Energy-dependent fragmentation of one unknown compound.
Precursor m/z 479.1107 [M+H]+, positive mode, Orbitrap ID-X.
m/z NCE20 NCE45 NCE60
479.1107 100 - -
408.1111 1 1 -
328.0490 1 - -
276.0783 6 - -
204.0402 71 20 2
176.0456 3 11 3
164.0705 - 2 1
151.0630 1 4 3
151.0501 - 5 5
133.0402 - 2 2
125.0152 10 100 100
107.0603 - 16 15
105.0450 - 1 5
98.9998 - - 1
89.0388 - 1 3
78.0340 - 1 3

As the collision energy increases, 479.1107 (C24H20ClN4O5+) gives way to 125.0152 (C7H6Cl+) as the dominant ion.
1. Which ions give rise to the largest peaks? 204.0402 C9H6N3O3+; 176.0456 C8H6N3O2+; 125.0152 C7H6Cl+
2. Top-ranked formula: C24H19ClN4O5
3. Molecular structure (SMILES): c12cc(NC(=O)Cn3c(=O)n(Cc4ccc(Cl)cc4)c(=O)c4ncccc43)ccc1OCCO2
